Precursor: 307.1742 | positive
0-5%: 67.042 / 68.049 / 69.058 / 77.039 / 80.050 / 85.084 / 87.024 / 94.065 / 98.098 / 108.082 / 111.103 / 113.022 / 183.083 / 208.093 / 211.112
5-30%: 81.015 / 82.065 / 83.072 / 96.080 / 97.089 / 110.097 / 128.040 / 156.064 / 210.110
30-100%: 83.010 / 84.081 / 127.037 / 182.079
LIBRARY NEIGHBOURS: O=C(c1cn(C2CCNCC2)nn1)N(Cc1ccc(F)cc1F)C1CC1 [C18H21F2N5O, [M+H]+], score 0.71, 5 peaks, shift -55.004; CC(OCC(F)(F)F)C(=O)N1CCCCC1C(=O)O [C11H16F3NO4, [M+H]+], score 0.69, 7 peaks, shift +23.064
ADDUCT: [M+H]+
FORMULA: C13H21F3N4O
PRECURSOR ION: C13H22F3N4O+
FRAGMENTS: 182.079 C7H11F3NO+; 127.037 C4H6F3O+; 84.081 C5H10N+; 83.010 C2H2F3+; 82.065 C5H8N+
SMILES: FC(F)(F)COCCN1CCCC(n2nc(C)nc2C)C1
INSTRUMENT: Bruker timsTOF Pro 2
COLLISION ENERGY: 60 eV
CCS: 162.9
